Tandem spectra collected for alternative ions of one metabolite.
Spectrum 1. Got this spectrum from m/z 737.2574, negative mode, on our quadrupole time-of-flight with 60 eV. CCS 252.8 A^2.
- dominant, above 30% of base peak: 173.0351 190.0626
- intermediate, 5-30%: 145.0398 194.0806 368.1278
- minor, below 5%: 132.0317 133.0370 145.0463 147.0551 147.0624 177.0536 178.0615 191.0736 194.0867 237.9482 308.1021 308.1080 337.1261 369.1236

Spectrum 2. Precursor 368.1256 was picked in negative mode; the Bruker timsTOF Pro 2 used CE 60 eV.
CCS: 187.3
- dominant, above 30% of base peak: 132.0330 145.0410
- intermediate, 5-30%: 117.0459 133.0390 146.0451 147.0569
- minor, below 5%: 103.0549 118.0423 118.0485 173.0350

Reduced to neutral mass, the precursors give 369.1323 from 737.2574 as [2M-H]-; 369.1329 from 368.1256 as [M-H]-.
- Formula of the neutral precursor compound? C19H19N3O5
- For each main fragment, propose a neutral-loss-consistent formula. from the [2M-H]- precursor, 308.1021 C17H14N3O3-, 194.0806 C10H12NO3-, 190.0626 C9H8N3O2-, 173.0351 C9H5N2O2-, 145.0398 C8H5N2O-
- Which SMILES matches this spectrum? COc1ccc(C(CC(=O)O)NC(=O)Cn2c(=O)[nH]c3ccccc32)cc1
